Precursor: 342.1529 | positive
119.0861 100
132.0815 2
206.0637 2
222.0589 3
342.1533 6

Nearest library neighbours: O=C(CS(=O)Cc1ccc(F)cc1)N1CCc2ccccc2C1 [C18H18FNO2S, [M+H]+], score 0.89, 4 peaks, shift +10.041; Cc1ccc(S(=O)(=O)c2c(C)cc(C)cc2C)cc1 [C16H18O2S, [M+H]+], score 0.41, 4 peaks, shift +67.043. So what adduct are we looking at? [M+H]+. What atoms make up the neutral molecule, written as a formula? C20H23NO2S. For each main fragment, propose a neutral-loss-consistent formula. 119.0861 C9H11+. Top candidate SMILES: Cc1ccc(C)c(CS(=O)CC(=O)N2CCc3ccccc3C2)c1. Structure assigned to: 2-[(2,5-dimethylphenyl)methanesulfinyl]-1-(1,2,3,4-tetrahydroisoquinolin-2-yl)ethan-1-one. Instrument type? Bruker timsTOF Pro 2. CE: 20 eV. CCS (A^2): 175.0.
